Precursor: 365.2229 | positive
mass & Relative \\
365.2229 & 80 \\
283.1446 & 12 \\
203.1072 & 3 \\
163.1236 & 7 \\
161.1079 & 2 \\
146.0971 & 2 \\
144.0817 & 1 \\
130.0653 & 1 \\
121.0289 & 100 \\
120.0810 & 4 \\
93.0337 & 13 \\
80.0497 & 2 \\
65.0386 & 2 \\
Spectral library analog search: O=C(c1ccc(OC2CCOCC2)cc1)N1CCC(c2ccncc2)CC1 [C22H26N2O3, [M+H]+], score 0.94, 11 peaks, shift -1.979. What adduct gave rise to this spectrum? [M+H]+. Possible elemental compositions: C16H28N8S (-0.4 ppm), C23H28N2O2 (+1.5 ppm), C16H33N2O5P (+8.0 ppm), C20H29F5 (-9.1 ppm); 35 CHNOPSFCl formulas within 10 ppm. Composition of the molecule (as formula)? C23H28N2O2. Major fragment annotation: 283.1446 C17H19N2O2+, 203.1072 C13H15O2+, 163.1236 C10H15N2+, 121.0289 C7H5O2+, 120.0810 C8H10N+, 93.0337 C6H5O+. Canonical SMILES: O=C(c1ccc(OC2CCCCC2)cc1)N1CCC(c2ccncc2)CC1. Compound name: 4-{1-[4-(cyclohexyloxy)benzoyl]piperidin-4-yl}pyridine. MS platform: Bruker timsTOF Pro 2. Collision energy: stepped 20/40/60 eV. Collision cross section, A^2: 211.4.
